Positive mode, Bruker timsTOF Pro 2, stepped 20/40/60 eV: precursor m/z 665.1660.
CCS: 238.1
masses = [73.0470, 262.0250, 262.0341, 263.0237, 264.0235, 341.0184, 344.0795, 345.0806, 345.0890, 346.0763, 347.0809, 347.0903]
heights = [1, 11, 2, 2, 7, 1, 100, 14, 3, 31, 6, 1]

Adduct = [2M+Na]+
Neutral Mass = 321.0880
Formula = C15H16ClN3O3
Groups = ester, amide, methoxy, benzene ring, pyrazole, aryl chloride
Smiles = c1c(Cl)cc(C(=O)OC)cc1NC(=O)CCn1cc(C)cn1
